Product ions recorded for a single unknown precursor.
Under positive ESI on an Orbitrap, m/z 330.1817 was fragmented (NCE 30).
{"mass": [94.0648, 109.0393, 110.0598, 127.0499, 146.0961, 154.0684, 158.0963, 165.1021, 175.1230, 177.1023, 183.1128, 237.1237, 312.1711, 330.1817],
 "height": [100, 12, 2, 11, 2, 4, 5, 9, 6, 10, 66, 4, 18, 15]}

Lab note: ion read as [M+H]+, so M = 330.1817 - 1.0073 = 329.1744 Da.
17 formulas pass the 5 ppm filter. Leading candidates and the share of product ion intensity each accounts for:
C11H23N9OS -0.6 ppm, 96%
C18H23N3O3 +1.5 ppm, 98%
C15H24FN3O4 -2.0 ppm, 96%
Selected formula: C18H23N3O3 (error +1.5 ppm, RDBE 9).
Given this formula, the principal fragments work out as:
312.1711 C18H22N3O2+, loss of water (H2O)
237.1237 C12H17N2O3+, loss of C6H7N
183.1128 C9H15N2O2+, loss of C9H9NO
177.1023 C10H13N2O+, loss of C8H11NO2
175.1230 C11H15N2+, loss of C7H9NO3
165.1021 C9H13N2O+, loss of C9H11NO2
158.0963 C11H12N+, loss of C7H12N2O3
109.0393 C5H5N2O+, loss of C13H19NO2
94.0648 C6H8N+, loss of C12H16N2O3
Candidate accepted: Cc1noc(C)c1CC(=O)N1CCC(O)(Cc2ccncc2)CC1, C18H23N3O3.
